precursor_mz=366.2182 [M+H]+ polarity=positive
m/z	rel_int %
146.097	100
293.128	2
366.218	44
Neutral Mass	365.2103
Formula	C22H27N3O2
Precursor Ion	C22H28N3O2+
Fragments	146.097 C10H12N+
Rdbe	11
Smiles	CCN(CC)C(=O)c1cccc(NC(=O)CN2c3ccccc3CC2C)c1
Instrument	Bruker timsTOF Pro 2
Collision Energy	20 eV
Ccs	194.6
